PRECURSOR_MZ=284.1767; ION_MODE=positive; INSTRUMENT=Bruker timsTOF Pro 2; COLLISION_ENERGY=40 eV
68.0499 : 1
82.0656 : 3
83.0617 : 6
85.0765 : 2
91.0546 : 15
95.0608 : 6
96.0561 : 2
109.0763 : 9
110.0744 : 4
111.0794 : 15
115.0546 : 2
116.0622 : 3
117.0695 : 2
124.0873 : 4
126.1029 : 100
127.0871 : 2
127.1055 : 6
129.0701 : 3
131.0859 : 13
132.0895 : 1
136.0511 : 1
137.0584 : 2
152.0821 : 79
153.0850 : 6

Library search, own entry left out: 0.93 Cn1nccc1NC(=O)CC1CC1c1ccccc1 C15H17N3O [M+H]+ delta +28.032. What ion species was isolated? [M+H]+. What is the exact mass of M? 283.1685. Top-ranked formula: C17H21N3O. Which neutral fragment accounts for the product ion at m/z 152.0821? C10H12. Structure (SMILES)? C1C(CC(=O)Nc2c(C)c(C)nn2C)C1c1ccccc1.
